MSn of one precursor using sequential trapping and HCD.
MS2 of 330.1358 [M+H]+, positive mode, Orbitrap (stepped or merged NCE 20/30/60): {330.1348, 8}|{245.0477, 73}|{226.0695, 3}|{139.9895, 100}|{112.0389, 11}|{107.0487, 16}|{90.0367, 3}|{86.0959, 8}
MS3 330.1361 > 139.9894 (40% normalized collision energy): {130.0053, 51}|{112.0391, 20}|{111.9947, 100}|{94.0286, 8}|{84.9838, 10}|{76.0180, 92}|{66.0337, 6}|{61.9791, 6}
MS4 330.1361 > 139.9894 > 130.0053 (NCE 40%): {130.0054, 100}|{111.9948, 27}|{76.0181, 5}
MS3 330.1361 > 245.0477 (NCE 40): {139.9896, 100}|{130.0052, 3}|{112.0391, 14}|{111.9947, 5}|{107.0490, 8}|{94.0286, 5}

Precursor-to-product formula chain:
C18H21ClN3O+ -(C12H18N2)-> C6H3ClNO+
C18H21ClN3O+ -(C5H11N)-> C13H10ClN2O+
- Give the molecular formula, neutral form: C18H20ClN3O
- Tentative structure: O=C(Nc1ccc(CN2CCCCC2)cc1)c1cccnc1Cl
- Compound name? 2-chloro-N-[4-(1-piperidinylmethyl)phenyl]nicotinamide
